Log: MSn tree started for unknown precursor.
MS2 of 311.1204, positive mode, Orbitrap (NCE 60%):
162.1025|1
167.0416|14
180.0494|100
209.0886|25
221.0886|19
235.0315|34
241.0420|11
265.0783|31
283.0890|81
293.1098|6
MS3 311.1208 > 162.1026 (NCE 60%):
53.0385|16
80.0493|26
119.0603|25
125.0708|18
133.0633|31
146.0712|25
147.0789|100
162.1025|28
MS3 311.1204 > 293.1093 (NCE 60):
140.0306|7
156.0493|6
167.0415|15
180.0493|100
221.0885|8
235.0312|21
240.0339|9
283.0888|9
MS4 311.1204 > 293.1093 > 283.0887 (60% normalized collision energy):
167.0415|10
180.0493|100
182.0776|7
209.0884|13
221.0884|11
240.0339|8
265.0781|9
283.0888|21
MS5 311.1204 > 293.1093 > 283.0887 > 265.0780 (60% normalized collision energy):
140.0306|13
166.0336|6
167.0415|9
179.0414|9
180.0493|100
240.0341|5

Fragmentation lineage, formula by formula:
C15H17F2N2O3+ -(H2O)-> C15H15F2N2O2+
1. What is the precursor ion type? [M+H]+
2. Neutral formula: C15H16F2N2O3
3. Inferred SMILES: CCCNc1c(F)cc2c(=O)c(C(=O)O)cn(CC)c2c1F
